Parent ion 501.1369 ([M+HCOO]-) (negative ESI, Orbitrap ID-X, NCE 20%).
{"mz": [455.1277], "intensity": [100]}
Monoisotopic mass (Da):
456.1387
Determine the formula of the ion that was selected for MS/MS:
C24H26ClN4O4S-
Empirical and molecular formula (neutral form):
C23H25ClN4O2S
What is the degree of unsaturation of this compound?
13
Detected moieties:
amide; methoxy; tertiary amine; thioether; benzene ring; piperidine; aryl chloride
Which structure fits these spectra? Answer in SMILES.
COc1ccc(NC(=O)CSC2=NC3(CCN(C)CC3)N=C2c2ccccc2)cc1Cl
